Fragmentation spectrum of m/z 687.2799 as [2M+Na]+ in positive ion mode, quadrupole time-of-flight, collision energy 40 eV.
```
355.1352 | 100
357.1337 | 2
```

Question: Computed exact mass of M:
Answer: 332.1449
Question: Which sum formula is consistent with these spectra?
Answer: C17H18F2N4O
Question: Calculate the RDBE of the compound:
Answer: 10
